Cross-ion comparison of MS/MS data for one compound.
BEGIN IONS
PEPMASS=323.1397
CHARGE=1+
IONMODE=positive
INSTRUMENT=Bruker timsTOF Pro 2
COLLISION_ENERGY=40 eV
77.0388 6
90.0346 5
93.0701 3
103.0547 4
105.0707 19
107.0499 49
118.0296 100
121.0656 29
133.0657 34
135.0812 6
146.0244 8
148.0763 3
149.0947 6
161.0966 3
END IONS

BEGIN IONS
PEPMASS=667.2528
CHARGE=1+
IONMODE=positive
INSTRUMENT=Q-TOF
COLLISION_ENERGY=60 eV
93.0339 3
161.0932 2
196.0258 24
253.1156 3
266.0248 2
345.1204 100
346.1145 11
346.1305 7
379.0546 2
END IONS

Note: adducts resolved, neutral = 322.1324 from 323.1397 as [M+H]+; 322.1318 from 667.2528 as [2M+Na]+.
Q: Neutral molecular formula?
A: C19H18N2O3
Q: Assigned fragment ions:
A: from the [2M+Na]+ precursor, 345.1204 C19H18N2NaO3+
Q: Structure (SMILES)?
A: CCOc1ccc(C2CC2NC(=O)c2nccc3occc23)cc1
